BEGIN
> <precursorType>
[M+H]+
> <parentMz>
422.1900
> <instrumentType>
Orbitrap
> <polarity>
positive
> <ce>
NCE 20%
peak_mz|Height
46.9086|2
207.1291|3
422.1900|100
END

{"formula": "C21H28FN3O3S", "smiles": "CCCOc1ccc(S(=O)(=O)NCCN2CCN(c3ccc(F)cc3)CC2)cc1"}
